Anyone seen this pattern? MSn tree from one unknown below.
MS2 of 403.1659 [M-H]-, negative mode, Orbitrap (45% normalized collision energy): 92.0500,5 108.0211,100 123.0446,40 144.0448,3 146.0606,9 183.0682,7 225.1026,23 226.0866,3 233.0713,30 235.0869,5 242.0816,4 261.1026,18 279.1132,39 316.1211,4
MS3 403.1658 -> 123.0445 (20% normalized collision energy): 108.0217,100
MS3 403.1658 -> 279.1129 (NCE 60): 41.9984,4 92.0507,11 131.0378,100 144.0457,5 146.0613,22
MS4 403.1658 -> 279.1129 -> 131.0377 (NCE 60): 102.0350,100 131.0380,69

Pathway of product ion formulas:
C24H23N2O4- -(C17H16N2O2)-> C7H7O2-
C24H23N2O4- -(C7H8O2)-> C17H15N2O2- -(C9H10NO)-> C8H5NO-
What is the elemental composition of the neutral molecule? C24H24N2O4. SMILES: COc1ccc(OC(C)C(=O)Nc2ccccc2C(=O)NCc2ccccc2)cc1.
